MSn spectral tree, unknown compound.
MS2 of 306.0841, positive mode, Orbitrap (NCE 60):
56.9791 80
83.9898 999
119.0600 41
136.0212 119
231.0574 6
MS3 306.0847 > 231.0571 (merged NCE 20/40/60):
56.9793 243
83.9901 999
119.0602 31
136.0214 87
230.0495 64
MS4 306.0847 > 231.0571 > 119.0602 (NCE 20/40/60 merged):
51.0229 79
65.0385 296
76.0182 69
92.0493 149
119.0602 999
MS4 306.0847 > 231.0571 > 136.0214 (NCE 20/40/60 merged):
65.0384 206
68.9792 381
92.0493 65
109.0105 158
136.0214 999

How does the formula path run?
C13H16N5S2+ -(C3H7S)-> C10H9N5S+
Adduct: [M+H]+
Formula: C13H15N5S2
Smiles: CCCSCc1nnc2sc(-c3ccc(C)nc3)nn12
